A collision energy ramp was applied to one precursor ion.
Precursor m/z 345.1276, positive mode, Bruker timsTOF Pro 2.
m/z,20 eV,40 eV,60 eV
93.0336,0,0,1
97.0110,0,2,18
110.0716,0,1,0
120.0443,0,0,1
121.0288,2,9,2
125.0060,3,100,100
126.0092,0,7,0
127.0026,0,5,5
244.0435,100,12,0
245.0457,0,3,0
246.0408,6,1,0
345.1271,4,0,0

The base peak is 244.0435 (C13H10NO2S+) when the collision energy is low and 125.0060 (C6H5OS+) when it is high.
ADDUCT: [M+H]+
FRAGMENTS: 244.0435 C13H10NO2S+, 125.0060 C6H5OS+, 97.0110 C5H5S+
FORMULA: C18H20N2O3S
SMILES: Cc1cscc1C(=O)Nc1ccc(C(=O)NC2CCOCC2)cc1
